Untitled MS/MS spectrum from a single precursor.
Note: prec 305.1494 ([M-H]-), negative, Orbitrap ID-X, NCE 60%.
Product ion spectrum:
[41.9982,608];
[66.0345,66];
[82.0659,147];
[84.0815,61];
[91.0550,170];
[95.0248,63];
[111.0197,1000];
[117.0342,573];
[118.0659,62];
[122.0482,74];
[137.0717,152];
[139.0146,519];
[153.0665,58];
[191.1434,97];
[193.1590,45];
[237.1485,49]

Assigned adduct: [M-H]-. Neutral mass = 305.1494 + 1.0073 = 306.1567 Da.
12 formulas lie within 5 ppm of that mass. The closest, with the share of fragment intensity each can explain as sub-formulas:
C10H23N6O3P -0.8 ppm, 82%
C9H19FN8O3 +0.9 ppm, 82%
C16H22N2O4 -4.2 ppm, 100%
The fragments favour C16H22N2O4 (-4.2 ppm; RDBE 7).
Peak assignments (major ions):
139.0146 C5H3N2O3-, loss of C11H18O
137.0717 C7H9N2O-, loss of C9H12O3
122.0482 C6H6N2O-, loss of C10H15O3
117.0342 C8H5O-, loss of C8H16N2O3
111.0197 C4H3N2O2-, loss of C12H18O2
91.0550 C7H7-, loss of C9H14N2O4
82.0659 C5H8N-, loss of C11H13NO4
66.0345 C4H4N-, loss of C12H17NO4
41.9982 CNO-, loss of C15H21NO3; cyanate
Compound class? Organic acids and derivatives > Carboxylic acids and derivatives > Amino acids, peptides, and analogues
Which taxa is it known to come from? Lepista sordida, Clitocybe diatreta
Best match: Diatretol (C16H22N2O4), SMILES N1C(=O)C(CC(C)C)(OC)NC(=O)C1(O)Cc1ccccc1
The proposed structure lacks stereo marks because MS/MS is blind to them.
